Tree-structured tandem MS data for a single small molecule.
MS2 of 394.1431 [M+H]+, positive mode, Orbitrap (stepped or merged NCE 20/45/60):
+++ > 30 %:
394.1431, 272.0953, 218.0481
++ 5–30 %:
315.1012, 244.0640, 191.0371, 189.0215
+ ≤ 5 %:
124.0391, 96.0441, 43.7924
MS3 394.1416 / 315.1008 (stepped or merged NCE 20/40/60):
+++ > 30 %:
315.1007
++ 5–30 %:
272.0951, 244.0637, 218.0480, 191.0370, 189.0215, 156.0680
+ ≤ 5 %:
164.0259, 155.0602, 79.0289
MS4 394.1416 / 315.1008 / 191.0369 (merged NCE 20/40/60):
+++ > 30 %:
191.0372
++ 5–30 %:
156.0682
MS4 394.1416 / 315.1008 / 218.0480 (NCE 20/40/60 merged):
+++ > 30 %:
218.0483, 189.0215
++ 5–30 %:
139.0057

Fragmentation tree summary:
C21H21ClN5O+, minus C5H5N gives C16H16ClN4O+, minus C6H8N2O gives C10H8ClN2+
C21H21ClN5O+, minus C5H5N gives C16H16ClN4O+, minus C5H7NO gives C11H9ClN3+
- From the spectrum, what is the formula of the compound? C21H20ClN5O
- Predicted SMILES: c1cc(N2CCC(NC(=O)c3ccccn3)CC2)nnc1-c1ccccc1Cl
